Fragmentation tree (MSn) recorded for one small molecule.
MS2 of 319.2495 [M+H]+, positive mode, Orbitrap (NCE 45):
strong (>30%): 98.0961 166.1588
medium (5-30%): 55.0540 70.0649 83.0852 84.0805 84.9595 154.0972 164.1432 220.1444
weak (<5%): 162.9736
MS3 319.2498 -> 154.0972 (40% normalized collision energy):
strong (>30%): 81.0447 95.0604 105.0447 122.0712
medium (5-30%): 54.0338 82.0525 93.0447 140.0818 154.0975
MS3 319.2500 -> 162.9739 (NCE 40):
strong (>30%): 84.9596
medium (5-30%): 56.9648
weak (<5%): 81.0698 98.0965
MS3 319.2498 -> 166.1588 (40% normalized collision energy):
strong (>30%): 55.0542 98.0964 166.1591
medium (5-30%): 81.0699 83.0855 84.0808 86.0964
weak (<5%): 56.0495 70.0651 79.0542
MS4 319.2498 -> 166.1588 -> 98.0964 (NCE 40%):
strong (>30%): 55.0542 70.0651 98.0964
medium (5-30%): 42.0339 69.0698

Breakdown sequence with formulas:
C18H31N4O+ -(C11H19N)-> C7H12N3O+
C18H31N4O+ -(C7H11N3O)-> C11H20N+ -(C5H8)-> C6H12N+
Formula	C18H30N4O
Smiles	COCc1nc(C)cc(NC2CCN(CC3CCCC3)CC2)n1
